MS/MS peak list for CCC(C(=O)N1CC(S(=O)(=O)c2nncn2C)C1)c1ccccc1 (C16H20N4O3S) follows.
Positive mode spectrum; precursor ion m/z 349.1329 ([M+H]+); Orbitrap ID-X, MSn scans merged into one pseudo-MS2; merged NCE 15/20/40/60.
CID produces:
84.055 23 C3H6N3+
91.054 87 C7H7+
119.085 15 C9H11+
124.087 15
140.082 26
186.033 17 C6H8N3O2S+
285.171 100
349.132 25 C16H21N4O3S+
